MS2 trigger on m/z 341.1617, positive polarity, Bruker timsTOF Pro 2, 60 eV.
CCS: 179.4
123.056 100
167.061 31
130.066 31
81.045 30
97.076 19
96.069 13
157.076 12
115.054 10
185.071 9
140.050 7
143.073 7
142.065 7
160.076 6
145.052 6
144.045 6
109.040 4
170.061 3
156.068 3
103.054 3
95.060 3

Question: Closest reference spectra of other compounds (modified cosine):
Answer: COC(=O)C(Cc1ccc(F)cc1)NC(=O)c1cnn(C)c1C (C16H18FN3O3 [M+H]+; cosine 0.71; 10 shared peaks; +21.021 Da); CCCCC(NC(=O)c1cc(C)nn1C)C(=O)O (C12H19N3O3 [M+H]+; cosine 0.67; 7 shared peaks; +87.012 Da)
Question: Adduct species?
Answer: [M+H]+
Question: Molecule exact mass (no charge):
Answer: 340.1535
Question: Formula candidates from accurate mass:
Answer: C16H25N2O4P (-2.3 ppm), C18H20N4O3 (+2.6 ppm), C17H25ClN2O3 (-2.8 ppm); 48 CHNOPSFCl formulas within 10 ppm
Question: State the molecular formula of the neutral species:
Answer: C18H20N4O3
Question: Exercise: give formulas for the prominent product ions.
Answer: 167.061 C11H7N2+, 157.076 C10H9N2+, 130.066 C9H8N+, 123.056 C6H7N2O+, 115.054 C9H7+, 97.076 C5H9N2+, 96.069 C5H8N2+, 81.045 C4H5N2+
Question: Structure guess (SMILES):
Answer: COC(=O)C(Cc1c[nH]c2ccccc12)NC(=O)c1cc(C)nn1C
